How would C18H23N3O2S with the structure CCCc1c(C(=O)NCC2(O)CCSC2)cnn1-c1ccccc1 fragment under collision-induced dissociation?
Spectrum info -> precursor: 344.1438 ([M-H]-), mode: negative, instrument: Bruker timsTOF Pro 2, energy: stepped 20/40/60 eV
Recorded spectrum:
92.051	42	C6H6N-
110.025	3
157.077	3	C10H9N2-
185.108	96	C12H13N2-
228.114	3	C13H14N3O-
282.125	15	C16H16N3O2-
296.141	44	C17H18N3O2-
316.112	3	C16H18N3O2S-
344.144	100	C18H22N3O2S-
Collision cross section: 188.1
